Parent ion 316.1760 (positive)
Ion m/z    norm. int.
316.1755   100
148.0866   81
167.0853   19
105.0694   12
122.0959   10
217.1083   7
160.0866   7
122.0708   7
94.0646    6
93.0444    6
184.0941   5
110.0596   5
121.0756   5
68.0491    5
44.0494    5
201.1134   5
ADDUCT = [M+H]+
FORMULA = C16H21N5O2
SMILES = c1(CC(=O)N(C)C2CN(c3ccc(C)nn3)C2)c(C)noc1C
INSTRUMENT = Orbitrap ID-X
COLLISION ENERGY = stepped or merged NCE 20/30/45/60
